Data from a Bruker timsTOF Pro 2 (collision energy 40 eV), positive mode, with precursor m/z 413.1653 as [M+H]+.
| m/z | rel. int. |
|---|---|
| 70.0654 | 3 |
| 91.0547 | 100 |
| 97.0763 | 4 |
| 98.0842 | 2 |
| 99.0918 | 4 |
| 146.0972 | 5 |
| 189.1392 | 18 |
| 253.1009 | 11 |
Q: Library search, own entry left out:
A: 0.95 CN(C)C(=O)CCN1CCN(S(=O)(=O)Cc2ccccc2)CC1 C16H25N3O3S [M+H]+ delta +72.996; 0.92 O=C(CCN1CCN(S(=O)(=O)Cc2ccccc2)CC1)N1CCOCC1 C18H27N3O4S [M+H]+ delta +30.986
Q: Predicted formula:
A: C21H24N4O3S
Q: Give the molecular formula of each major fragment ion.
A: 189.1392 C12H17N2+; 99.0918 C5H11N2+; 97.0763 C5H9N2+; 91.0547 C7H7+
Q: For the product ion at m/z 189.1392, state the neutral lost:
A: C9H8N2O3S
Q: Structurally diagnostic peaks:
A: 91.0547 = benzyl/tropylium
Q: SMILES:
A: N#Cc1ccc(NC(=O)CCN2CCN(S(=O)(=O)Cc3ccccc3)CC2)cc1
